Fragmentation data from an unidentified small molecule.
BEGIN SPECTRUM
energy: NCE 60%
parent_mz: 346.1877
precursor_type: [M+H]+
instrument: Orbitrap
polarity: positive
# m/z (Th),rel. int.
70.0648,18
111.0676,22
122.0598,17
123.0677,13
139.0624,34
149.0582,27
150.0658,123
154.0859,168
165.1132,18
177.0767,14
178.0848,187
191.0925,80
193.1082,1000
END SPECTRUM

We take [M+H]+, so the intact neutral weighs 346.1877 - 1.0073 = 345.1804 Da.
5 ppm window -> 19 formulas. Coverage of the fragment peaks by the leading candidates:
C17H23N5O3 +1.0 ppm, 100%
C14H24FN5O4 -2.3 ppm, 95%
C11H24N9O2P +4.0 ppm, 100%
Tied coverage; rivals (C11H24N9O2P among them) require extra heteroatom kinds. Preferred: C17H23N5O3, +1.0 ppm, RDBE 9.
The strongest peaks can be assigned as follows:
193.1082 C9H13N4O+, loss of C8H11NO2
191.0925 C9H11N4O+, loss of C8H13NO2
178.0848 C8H10N4O+, loss of C9H14NO2
154.0859 C8H12NO2+, loss of C9H12N4O
150.0658 C7H8N3O+, loss of C10H16N2O2
Compound: COc1cc(NC(=O)Nc2c(C)nc(N(C)C)nc2C)cc(OC)c1; Formula: C17H23N5O3
